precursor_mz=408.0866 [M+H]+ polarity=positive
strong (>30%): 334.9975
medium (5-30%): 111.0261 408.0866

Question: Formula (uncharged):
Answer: C18H21N3O2S3
Question: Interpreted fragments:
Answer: 334.9975 C14H11N2O2S3+, 111.0261 C6H7S+
Question: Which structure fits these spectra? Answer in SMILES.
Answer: CCN(CC)C(=O)CSc1nc2ccsc2c(=O)n1CCc1cccs1
Question: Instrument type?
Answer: Orbitrap ID-X
Question: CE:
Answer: NCE 15
